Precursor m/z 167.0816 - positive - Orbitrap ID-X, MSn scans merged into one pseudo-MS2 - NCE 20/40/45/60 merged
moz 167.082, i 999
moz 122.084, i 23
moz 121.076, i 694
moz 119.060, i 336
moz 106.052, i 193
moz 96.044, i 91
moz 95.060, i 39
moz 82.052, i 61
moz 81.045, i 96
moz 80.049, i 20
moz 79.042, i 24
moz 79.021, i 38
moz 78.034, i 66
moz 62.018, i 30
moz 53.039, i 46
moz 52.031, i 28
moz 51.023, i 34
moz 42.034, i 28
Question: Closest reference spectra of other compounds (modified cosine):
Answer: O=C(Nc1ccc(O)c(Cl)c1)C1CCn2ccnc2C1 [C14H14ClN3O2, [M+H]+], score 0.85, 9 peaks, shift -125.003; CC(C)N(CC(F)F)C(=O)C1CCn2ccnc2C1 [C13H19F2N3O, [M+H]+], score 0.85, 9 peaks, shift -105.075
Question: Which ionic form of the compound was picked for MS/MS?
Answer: [M+H]+
Question: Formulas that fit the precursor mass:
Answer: C8H10N2O2 (+0.6 ppm)
Question: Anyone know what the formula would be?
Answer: C8H10N2O2
Question: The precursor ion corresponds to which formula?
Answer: C8H11N2O2+
Question: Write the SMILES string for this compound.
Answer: c1cnc2n1CCC(C(=O)O)C2
